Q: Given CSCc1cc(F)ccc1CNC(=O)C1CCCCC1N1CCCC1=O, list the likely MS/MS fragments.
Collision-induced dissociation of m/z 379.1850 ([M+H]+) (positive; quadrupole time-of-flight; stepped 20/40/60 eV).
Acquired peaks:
(79.055,6.4) [C6H7+];
(81.070,21.7) [C6H9+];
(86.061,7.5) [C4H8NO+];
(109.065,56.2) [C7H9O+];
(123.061,3.6) [C8H8F+];
(194.118,100.0) [C11H16NO2+]
